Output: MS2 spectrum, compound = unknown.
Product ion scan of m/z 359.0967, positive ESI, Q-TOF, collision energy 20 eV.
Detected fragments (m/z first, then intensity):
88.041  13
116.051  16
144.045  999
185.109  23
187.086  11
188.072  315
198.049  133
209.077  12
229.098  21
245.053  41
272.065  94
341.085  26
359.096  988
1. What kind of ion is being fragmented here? [M+H]+
2. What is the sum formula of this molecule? C19H16ClFN2O2
3. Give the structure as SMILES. N#CCc1cccc(C(=O)N2CCOC(c3ccc(F)c(Cl)c3)C2)c1
